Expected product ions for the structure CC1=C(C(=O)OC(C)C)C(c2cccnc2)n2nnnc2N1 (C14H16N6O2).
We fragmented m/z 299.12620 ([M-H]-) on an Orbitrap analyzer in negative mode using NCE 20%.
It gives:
Major: 157.07631 299.12518
Moderate: 201.06610 216.10207 243.11290
Minor: 156.06862 211.06181
